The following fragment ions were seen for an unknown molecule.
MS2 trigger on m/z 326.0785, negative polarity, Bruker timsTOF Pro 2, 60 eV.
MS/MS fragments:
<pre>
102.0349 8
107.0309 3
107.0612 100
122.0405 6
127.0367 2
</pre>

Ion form [M-H]-; neutral M computed as 326.0785 + 1.0073 = 327.0858.
Entry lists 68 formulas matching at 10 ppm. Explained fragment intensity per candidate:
C12H9F4N7 +0.7 ppm, 100%
C14H15F2N3O2S +1.4 ppm, 100%
C13H14FN3O6 -2.7 ppm, 100%
C9H10F5N7O -2.8 ppm, 100%
Coverage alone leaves C14H15F2N3O2S and C12H9F4N7 tied. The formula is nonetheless C14H15F2N3O2S (+1.4 ppm, RDBE 8).
Subformula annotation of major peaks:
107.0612 C6H7N2-, loss of C8H7F2NO2S
102.0349 C7H4N-, loss of C7H10F2N2O2S
These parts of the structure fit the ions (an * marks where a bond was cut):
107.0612 *Cc1nccnc1C
Matched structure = 4-(difluoromethyl)-N-[2-(3-methylpyrazin-2-yl)ethyl]benzene-1-sulfonamide, C14H15F2N3O2S, Cc1nccnc1CCNS(=O)(=O)c1ccc(C(F)F)cc1
